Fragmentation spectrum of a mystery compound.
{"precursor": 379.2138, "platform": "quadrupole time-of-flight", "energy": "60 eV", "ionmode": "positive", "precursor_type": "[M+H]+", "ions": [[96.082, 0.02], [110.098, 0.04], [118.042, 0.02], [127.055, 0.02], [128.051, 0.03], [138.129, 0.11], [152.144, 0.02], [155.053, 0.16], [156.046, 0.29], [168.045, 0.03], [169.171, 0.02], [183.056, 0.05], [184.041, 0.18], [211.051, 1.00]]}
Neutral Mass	378.2056
Precursor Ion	C22H27N4O2+
Fragments	211.051 C12H7N2O2+; 183.056 C11H7N2O+; 138.129 C9H16N+
Formula	C22H26N4O2
Groups	amide; tertiary amine; benzene ring; piperidine; furan; pyrazole
Smiles	CN1CCC2(CCCN(C(=O)c3c[nH]nc3-c3cc4ccccc4o3)C2)CC1
